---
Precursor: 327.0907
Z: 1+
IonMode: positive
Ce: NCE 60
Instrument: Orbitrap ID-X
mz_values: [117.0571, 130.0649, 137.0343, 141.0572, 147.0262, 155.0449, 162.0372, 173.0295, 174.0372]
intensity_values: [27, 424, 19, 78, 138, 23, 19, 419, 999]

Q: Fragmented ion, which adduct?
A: [M+H]+
Q: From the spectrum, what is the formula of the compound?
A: C16H14N4O2S
Q: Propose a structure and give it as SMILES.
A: c1csc(-c2ncccc2CNC(=O)c2ccc(=O)n(C)n2)c1
